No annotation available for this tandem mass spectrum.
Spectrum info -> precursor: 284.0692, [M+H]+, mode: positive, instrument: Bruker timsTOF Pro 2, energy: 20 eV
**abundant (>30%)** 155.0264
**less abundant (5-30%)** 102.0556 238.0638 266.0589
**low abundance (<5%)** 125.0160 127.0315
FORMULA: C13H14ClNO4
SMILES: COc1ccc(Cl)cc1CC(=O)NC1(C(=O)O)CC1
